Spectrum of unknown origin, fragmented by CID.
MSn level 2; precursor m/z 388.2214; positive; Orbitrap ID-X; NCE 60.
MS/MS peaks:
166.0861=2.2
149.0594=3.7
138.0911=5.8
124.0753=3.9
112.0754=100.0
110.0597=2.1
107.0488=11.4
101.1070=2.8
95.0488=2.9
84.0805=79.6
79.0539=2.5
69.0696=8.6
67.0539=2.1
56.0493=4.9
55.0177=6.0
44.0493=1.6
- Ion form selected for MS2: [M+H]+
- Which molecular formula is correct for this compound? C21H29N3O4
- Assigned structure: CC1(C)C(=O)NCCN1C(=O)C1CCCN(C(=O)CCOc2ccccc2)C1
